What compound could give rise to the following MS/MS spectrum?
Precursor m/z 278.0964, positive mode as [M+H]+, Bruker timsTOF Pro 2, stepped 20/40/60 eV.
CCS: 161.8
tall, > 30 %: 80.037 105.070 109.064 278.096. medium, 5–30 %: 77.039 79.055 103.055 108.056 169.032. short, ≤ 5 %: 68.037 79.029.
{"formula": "C13H15N3O2S", "smiles": "c1ccc(S(=O)(=O)N(C)c2cnccn2)c(CC)c1"}
